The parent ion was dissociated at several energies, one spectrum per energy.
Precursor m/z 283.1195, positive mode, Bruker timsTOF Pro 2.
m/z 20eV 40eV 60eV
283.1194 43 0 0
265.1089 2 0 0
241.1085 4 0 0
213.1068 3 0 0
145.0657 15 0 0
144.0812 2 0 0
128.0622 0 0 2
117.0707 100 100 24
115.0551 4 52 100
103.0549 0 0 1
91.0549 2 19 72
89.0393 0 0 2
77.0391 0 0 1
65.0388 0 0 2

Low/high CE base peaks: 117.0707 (C9H9+) / 115.0551 (C9H7+).
Q: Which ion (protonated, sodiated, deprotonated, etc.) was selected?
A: [M+H]+
Q: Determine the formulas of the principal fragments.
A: 117.0707 C9H9+; 115.0551 C9H7+; 91.0549 C7H7+
Q: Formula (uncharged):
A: C15H14N4O2
Q: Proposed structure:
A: Cc1nc(Cc2noc(C3(c4ccccc4)CC3)n2)no1
